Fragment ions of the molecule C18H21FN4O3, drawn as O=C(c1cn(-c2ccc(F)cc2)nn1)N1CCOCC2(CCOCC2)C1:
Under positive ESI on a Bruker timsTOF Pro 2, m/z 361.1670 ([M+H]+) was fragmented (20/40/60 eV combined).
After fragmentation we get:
77.039; 0.02,
79.055; 0.03 C6H7+,
81.070; 0.03 C6H9+,
95.030; 0.07 C6H4F+,
109.045; 0.09 C7H6F+,
122.041; 0.10,
124.056; 0.04,
126.092; 0.03 C7H12NO+,
134.040; 0.05,
135.048; 0.05,
136.056; 0.05,
146.041; 0.04,
154.123; 0.11 C9H16NO+,
162.035; 0.14,
162.072; 0.12,
164.051; 1.00,
170.118; 0.24 C9H16NO2+,
172.134; 0.02 C9H18NO2+,
333.161; 0.04,
361.167; 0.21 C18H22FN4O3+
Collision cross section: 258.2
